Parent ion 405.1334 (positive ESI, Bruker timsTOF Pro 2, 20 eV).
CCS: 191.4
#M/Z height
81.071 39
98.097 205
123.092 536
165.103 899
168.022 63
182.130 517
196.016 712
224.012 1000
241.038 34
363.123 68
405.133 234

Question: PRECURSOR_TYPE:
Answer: [M+H]+
Question: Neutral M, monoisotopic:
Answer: 404.1251
Question: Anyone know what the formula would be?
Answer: C19H21ClN4O4
Question: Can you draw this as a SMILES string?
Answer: Cc1nc(C2(NC(=O)CN3C(=O)COc4ccc(Cl)cc43)CCCCC2)no1
